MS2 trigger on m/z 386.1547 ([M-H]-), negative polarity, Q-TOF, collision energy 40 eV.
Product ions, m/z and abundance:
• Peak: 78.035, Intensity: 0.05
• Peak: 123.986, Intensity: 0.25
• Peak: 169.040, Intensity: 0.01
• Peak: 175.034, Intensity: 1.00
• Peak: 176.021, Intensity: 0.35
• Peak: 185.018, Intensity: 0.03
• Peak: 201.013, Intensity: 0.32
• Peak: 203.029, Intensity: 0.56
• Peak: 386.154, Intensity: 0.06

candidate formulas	C20H25N3O3S (+0.8 ppm), C18H30NO4PS (-3.5 ppm), C16H24F2N5O2P (-4.1 ppm), C14H30ClN3O5S (+6.5 ppm), C12H23F6N3O4 (+7.0 ppm); 95 CHNOPSFCl formulas within 10 ppm
formula	C20H25N3O3S
groups	amide, pyridine, thiophene
smiles	CC(C)OC1CCC(NC(=O)c2sccc2NC(=O)c2ccncc2)CC1
